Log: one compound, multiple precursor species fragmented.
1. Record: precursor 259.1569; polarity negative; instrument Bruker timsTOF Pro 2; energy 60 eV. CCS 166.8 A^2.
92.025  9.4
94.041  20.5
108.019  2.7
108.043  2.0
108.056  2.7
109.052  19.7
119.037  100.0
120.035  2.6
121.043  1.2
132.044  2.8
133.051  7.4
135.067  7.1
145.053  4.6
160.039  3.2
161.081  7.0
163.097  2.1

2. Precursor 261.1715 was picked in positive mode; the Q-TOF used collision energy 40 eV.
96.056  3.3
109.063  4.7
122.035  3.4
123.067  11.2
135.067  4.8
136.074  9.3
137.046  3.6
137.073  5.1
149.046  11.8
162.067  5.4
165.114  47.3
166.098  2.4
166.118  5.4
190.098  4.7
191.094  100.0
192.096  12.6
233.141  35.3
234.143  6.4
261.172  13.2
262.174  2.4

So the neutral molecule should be 260.1642 from 259.1569 as [M-H]-; 260.1642 from 261.1715 as [M+H]+.
Q: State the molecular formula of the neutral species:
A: C14H20N4O
Q: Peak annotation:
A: from the [M+H]+ precursor, 233.141 C12H17N4O+; 191.094 C9H11N4O+; 165.114 C8H13N4+; 149.046 C6H5N4O+; 123.067 C5H7N4+
Q: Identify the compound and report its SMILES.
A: O=C(CC1CCC1)Nc1cncnc1N1CCCC1
